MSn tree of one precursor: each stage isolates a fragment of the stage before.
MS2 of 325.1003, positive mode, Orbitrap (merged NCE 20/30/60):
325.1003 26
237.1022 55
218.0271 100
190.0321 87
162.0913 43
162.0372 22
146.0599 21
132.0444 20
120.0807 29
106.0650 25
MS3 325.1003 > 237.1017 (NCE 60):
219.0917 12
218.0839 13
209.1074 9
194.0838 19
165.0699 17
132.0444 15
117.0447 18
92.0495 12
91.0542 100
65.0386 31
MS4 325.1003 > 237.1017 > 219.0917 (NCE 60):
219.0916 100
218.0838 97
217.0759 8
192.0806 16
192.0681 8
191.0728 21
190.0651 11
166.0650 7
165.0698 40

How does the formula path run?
C18H17N2O2S+ -(C3H4OS)-> C15H13N2O+ -(H2O)-> C15H11N2+
- Which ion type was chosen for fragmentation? [M+H]+
- Which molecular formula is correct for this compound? C18H16N2O2S
- Best-matching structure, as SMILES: Cc1ccc(N2C(=O)CCSC23C(=O)Nc2ccccc23)cc1
